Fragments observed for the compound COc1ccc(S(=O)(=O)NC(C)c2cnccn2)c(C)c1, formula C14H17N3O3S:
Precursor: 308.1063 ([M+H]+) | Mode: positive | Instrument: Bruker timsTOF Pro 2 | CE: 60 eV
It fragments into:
m/z (Th)	I(rel) (%)
91.055	100
78.046	79
77.039	67
107.061	61
121.065	41
79.029	20
65.039	19
106.041	17
137.060	12
80.049	9
105.034	6
109.065	5
CCS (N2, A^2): 168.6
